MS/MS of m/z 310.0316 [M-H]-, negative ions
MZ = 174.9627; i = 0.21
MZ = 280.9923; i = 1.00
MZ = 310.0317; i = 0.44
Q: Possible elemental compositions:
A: C6H16Cl2FN5O2S (+1.0 ppm), C14H14ClNO3S (+1.9 ppm), C7H13F3NO7P (+2.3 ppm), C7H10F5N3O3S (+8.3 ppm), C17H10FNO2S (-8.8 ppm); 76 CHNOPSFCl formulas within 10 ppm
Q: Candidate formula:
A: C14H14ClNO3S
Q: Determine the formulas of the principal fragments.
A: 280.9923 C12H8ClNO3S-, 174.9627 C6H4ClO2S-
Q: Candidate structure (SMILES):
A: CCOc1ccc(NS(=O)(=O)c2ccc(Cl)cc2)cc1
Q: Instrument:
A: Bruker timsTOF Pro 2
Q: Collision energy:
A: 20 eV
Q: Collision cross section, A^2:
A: 171.9
